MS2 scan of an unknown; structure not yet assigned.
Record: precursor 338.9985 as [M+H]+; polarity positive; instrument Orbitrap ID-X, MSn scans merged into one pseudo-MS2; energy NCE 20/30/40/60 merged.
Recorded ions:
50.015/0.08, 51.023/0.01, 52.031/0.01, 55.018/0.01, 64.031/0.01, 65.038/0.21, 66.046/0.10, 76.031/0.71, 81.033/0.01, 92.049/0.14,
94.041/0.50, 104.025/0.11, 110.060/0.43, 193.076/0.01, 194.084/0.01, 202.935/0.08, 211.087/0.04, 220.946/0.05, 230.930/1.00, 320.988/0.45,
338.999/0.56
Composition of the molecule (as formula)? C13H11IN2O. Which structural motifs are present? amide, benzene ring, pyridine. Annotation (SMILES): Cc1cccnc1NC(=O)c1ccccc1I.
